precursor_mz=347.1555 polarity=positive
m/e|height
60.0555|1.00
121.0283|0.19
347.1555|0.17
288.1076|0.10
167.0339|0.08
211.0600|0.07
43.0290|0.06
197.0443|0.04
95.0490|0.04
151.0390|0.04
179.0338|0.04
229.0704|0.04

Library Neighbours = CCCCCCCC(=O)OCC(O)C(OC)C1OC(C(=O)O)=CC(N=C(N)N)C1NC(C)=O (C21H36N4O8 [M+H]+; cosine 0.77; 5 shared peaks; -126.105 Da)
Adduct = [M+H]+
Formula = C13H22N4O7
Fragments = 288.1076 C12H18NO7+, 211.0600 C10H11O5+, 167.0339 C8H7O4+, 121.0283 C7H5O2+, 60.0555 CH6N3+
Smiles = COC(C(O)CO)C1OC(C(=O)O)=CC(N=C(N)N)C1NC(C)=O
Name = Laninamivir
Instrument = Orbitrap ID-X
Collision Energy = NCE 20/30/60 merged
